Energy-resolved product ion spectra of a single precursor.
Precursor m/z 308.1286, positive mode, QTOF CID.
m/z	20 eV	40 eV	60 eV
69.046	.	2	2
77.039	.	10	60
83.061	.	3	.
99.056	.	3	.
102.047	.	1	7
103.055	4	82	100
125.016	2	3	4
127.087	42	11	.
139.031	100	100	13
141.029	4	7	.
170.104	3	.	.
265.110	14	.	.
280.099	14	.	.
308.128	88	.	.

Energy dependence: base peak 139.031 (C8H8Cl+) at low CE -> 103.055 (C8H7+) at high CE.
Adduct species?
[M+H]+
Note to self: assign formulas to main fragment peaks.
280.099 C12H15ClN5O+, 139.031 C8H8Cl+, 103.055 C8H7+, 77.039 C6H5+
What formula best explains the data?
C14H18ClN5O
Which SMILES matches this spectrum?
Clc1ccc(CCn2nnnc2N2CCCOCC2)cc1
